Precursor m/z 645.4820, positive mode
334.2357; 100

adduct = [2M+Na]+
formula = C18H33NO3
instrument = Bruker timsTOF Pro 2
collision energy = 40 eV
ccs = 266.6
